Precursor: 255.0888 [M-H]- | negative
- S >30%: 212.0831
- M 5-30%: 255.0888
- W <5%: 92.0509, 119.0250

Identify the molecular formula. C13H12N4O2
What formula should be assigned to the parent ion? C13H11N4O2-
Major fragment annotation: 212.0831 C12H10N3O-, 119.0250 C6H3N2O-, 92.0509 C6H6N-
Inferred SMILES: Cc1ncccc1C(=O)Nc1cccc(C(N)=O)n1
Instrument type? Bruker timsTOF Pro 2
Energy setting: 20 eV
Collision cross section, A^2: 159.7
